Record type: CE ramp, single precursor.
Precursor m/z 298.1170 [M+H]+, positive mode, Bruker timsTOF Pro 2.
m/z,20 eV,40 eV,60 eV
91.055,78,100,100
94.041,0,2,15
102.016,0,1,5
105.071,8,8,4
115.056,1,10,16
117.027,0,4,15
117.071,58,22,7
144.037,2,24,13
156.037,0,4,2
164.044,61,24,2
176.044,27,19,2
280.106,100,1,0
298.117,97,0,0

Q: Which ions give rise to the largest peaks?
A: 280.106 C14H13F3N3+, 176.044 C6H5F3N3+, 164.044 C5H5F3N3+
Q: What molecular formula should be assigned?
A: C14H14F3N3O
Q: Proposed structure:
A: OCC(Cc1ccccc1)Nc1nccc(C(F)(F)F)n1
